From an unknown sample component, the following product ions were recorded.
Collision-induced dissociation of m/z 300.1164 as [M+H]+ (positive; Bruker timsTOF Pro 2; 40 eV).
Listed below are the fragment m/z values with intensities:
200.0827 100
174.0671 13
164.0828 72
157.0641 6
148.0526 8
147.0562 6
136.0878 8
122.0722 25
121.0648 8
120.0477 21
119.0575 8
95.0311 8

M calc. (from [M+H]+): 300.1164 - 1.0073 = 299.1091 Da
Accurate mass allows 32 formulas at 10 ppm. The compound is C13H15F2N3O3 (+3.3 ppm, 7 rings plus double bonds).
Fragment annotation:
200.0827 C8H11FN3O2+, loss of C5H5FO
95.0311 C3H5F2O+, loss of C10H11N3O2
Our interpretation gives 3-(2,2-difluoroethoxy)-N-[3-(5-methylfuran-2-yl)-1H-pyrazol-5-yl]propanamide (C13H15F2N3O3): Cc1ccc(-c2cc(NC(=O)CCOCC(F)F)[nH]n2)o1
